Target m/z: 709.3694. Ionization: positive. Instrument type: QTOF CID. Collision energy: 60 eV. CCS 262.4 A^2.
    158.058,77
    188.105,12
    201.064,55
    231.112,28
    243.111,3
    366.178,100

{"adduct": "[2M+Na]+", "formula": "C19H25N3O3", "groups": "methoxy; urea; benzene ring; pyridine", "smiles": "COCCN(Cc1ccccc1)C(=O)NCc1c(C)cc(C)[nH]c1=O"}
